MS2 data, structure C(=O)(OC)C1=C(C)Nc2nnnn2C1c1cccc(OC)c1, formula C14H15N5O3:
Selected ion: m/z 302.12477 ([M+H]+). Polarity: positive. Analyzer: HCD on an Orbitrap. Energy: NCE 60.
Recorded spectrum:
128.06242 13 C10H8+
129.07027 10 C10H9+
142.04182 29
145.06535 15
146.06052 8
155.06107 5
157.06545 19 C11H9O+
171.07993 5
185.06055 100 C12H9O2+
